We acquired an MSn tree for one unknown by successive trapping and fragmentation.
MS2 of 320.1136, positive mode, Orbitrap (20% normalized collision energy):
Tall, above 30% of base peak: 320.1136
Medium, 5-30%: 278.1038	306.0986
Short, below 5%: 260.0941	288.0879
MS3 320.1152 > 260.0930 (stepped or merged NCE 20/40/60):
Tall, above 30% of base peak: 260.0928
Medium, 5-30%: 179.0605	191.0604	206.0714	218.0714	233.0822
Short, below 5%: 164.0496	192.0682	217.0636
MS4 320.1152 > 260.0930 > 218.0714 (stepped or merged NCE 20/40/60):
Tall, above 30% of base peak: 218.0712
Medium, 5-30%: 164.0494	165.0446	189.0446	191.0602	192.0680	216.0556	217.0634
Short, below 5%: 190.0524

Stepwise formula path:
C17H14N5O2+ -(C2H4O2)-> C15H10N5+ -(CH2N2)-> C14H8N3+
{"adduct": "[M+H]+", "formula": "C17H13N5O2", "smiles": "COC(=O)c1cc2c([nH]c3ccccc32)c(-c2ccnc(N)n2)n1"}
